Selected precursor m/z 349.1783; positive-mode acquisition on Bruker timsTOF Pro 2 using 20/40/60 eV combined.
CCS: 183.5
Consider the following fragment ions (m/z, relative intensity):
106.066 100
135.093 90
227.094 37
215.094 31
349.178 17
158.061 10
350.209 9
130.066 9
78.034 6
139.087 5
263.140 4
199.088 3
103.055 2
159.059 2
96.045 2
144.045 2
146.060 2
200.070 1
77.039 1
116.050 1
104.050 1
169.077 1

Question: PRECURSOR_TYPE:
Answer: [M+H]+
Question: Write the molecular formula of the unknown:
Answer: C19H20N6O
Question: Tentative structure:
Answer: Cc1ccc2c(c1)c(=O)n(C)c1nnc(CNC(C)c3ccccn3)n21
Question: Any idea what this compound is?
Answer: 4,7-dimethyl-1-({[1-(pyridin-2-yl)ethyl]amino}methyl)-4H,5H-[1,2,4]triazolo[4,3-a]quinazolin-5-one
